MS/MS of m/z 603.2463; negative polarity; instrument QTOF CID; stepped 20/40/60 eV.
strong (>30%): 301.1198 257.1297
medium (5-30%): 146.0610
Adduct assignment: [2M-H]-
What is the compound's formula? C16H18N2O4
For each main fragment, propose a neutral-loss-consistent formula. 301.1198 C16H17N2O4-, 257.1297 C15H17N2O2-, 146.0610 C9H8NO-
Translate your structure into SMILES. O=C1CCc2cc(C(=O)N3CCCC(C(=O)O)C3)ccc2N1
